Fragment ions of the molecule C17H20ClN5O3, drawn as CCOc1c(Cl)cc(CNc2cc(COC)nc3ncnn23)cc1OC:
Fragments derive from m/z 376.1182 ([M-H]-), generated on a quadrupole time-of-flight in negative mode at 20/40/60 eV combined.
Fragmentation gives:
134.0478 9 C5H4N5-
162.0426 11 C6H4N5O-
163.0632 3 C7H7N4O-
166.9777 2
167.9859 2
177.0652 2
182.0018 3 C8H5ClNO2-
254.1056 2 C13H12N5O-
281.0928 3
282.0995 3 C14H12N5O2-
305.0442 2
316.0610 4 C14H11ClN5O2-
331.0481 10 C14H10ClN5O3-
332.0560 16 C14H11ClN5O3-
346.0717 24 C15H13ClN5O3-
376.1189 100 C17H19ClN5O3-
